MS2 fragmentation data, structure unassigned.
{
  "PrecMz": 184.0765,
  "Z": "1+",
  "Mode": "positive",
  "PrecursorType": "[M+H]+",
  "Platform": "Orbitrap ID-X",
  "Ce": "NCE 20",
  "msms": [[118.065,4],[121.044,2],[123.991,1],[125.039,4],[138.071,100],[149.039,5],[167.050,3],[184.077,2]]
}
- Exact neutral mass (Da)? 183.0696
- Parent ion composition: C9H11FNO2+
- Determine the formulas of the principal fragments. 149.039 C9H6FO+; 138.071 C8H9FN+; 118.065 C8H8N+
- Identify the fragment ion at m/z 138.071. C8H9FN+
- Which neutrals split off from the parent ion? CH2O2 (formic acid (or H2O + CO)) to 138.071
- Molecular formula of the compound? C9H10FNO2
- Rings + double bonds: 5
- Detected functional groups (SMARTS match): carboxylic acid, primary amine, benzene ring, aryl fluoride
- In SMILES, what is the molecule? NC(Cc1ccc(F)cc1)C(=O)O
- Compound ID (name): p-FLUOROPHENYLALANINE
